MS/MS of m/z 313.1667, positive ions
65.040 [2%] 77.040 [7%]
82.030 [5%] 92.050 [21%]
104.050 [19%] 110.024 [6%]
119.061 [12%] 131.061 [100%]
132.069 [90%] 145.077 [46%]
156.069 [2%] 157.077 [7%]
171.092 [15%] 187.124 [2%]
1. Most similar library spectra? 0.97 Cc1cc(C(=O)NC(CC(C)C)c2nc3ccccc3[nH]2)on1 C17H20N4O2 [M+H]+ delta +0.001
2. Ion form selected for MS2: [M+H-H2O]+
3. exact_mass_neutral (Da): 330.1692
4. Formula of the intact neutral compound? C17H22N4O3
5. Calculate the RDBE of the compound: 9
6. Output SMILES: COc1c(C2CCCN2C(=O)c2cc(C3CC3)on2)c(C)nn1C
7. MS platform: Bruker timsTOF Pro 2
8. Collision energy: 60 eV
9. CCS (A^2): 181.4
